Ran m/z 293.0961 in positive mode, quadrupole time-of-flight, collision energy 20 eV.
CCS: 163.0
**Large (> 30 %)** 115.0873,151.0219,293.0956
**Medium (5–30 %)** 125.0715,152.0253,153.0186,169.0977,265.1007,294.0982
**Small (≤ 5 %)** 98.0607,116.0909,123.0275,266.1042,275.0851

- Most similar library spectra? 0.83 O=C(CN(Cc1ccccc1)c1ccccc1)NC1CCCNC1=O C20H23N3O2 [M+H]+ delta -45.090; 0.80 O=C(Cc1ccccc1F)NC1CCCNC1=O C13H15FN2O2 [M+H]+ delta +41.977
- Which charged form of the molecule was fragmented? [M+H]+
- Provide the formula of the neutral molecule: C14H16N2O3S
- Precursor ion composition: C14H17N2O3S+
- Product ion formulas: 265.1007 C13H17N2O2S+, 151.0219 C8H7OS+, 115.0873 C5H11N2O+
- Functional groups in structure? amide, lactam, thioether, benzene ring
- Translate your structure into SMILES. CN1CCC(NC(=O)C2CSc3ccccc3O2)C1=O
